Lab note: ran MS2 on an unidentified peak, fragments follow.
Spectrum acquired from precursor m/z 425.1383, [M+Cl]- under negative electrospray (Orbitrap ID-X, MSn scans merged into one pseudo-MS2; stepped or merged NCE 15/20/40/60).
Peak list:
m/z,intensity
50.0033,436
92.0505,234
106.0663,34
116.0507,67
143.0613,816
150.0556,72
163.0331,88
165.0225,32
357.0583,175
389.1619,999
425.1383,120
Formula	C22H22N4O3
Smiles	Cc1c(NC(=O)c2cnn(-c3ccccc3)c2)cccc1C(=O)N1CCOCC1
